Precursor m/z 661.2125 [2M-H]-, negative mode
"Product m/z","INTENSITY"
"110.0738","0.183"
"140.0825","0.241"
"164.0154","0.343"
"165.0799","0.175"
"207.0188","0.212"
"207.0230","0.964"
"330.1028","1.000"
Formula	C15H17N5O2S
Fragments	330.1028 C15H16N5O2S-; 110.0738 C5H8N3-
Smiles	Cc1nc(-c2cc(C(=O)NCc3nnc(C(C)C)[nH]3)co2)cs1
Instrument	Bruker timsTOF Pro 2
Collision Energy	60 eV
Ccs	259.7
